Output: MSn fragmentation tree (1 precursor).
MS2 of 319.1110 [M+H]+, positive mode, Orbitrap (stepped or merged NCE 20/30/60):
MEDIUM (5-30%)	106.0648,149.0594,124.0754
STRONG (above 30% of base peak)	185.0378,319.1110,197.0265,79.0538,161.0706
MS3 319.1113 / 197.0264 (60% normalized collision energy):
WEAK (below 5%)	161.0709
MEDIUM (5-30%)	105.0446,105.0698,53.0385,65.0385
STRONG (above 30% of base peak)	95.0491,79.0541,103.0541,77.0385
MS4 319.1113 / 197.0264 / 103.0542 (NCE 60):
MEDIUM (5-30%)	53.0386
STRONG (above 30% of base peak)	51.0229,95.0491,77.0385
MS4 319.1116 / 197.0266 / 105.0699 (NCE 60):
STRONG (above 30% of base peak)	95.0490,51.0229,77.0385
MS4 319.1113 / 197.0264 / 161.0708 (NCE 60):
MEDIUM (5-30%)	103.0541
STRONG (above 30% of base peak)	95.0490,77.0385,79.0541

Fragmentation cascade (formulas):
C16H19N2O3S+, minus C7H10N2 gives C9H9O3S+, minus CH2O3S gives C8H7+
C16H19N2O3S+, minus C7H10N2 gives C9H9O3S+, minus CO3S gives C8H9+
FORMULA: C16H18N2O3S
SMILES: Cc1cccnc1CNS(=O)(=O)c1ccc2c(c1)CC(C)O2
